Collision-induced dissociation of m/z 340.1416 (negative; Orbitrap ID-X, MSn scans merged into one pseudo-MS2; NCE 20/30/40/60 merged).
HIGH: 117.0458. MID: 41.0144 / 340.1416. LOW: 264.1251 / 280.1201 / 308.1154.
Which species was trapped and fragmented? [M-H]-
Uncharged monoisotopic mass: 341.1488
State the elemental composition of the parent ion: C17H18N5O3-
Which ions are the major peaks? 117.0458 C7H5N2-
Which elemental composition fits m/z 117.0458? C7H5N2-
The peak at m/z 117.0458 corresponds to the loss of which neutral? C10H13N3O3
Formula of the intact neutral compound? C17H19N5O3
rdbe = 11
What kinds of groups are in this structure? ester, amide, methoxy, benzene ring, imidazole, pyrazole
What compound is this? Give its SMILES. COC(=O)C(C)(Cn1cnc2ccccc21)NC(=O)Cn1cccn1
